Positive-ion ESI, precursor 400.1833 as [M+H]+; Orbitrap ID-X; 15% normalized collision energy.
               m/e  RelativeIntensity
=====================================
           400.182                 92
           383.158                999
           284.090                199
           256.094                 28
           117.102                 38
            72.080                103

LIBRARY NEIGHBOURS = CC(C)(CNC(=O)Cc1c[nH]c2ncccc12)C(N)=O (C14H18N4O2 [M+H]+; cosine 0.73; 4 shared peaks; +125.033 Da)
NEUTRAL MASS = 399.1770
CANDIDATE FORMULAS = C17H29N5O2S2 (-0.6 ppm), C19H24F3N3O3 (-2.4 ppm), C14H30FN5O3S2 (-3.5 ppm); 50 CHNOPSFCl formulas within 5 ppm
FORMULA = C19H24F3N3O3
NEUTRAL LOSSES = H3N (ammonia) to 383.158
SMILES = c1cc(C(=O)N2CCC(C(=O)N(CC(N)=O)C(C)C)CC2)ccc1C(F)(F)F
